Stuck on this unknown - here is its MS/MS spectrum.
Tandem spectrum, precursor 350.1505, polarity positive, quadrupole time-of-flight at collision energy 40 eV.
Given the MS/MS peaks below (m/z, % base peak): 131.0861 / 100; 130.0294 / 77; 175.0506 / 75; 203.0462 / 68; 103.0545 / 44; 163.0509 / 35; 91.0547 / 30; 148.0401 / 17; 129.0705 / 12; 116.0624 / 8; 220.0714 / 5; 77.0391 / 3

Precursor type [M+H]+; M(neutral) = 350.1505 - 1.0073 = 349.1432 Da.
Mass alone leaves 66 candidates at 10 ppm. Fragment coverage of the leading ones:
C13H19N9OS -0.3 ppm, 100%
C17H20FN3O4 -1.6 ppm, 100%
C20H19N3O3 +1.7 ppm, 100%
C15H20ClN7O +4.1 ppm, 100%
Parsimony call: C20H19N3O3 (+1.7 ppm, RDBE 13) beats C13H19N9OS, which covers the fragments equally but needs more heteroatom kinds.
Reading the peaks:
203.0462 C10H7N2O3+, loss of C10H13N
175.0506 C9H7N2O2+, loss of C11H13NO
131.0861 C10H11+, loss of C10H9N3O3
130.0294 C8H4NO+, loss of C12H16N2O2
103.0545 C8H7+, loss of C12H13N3O3
Which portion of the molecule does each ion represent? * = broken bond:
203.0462 *C(=O)Cn1[nH]c(=O)c2ccccc2c1=O
175.0506 *Cn1[nH]c(=O)c2ccccc2c1=O
131.0861 *C1(c2ccccc2)CCC1
What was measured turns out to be c1ccc(C2(NC(=O)Cn3[nH]c(=O)c4ccccc4c3=O)CCC2)cc1, i.e. C20H19N3O3.
